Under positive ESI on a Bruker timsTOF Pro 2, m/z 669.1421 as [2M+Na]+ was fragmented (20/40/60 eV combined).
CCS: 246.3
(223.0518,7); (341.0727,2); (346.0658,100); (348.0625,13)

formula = C14H17N3O2S2
precursor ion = C28H34N6NaO4S4+
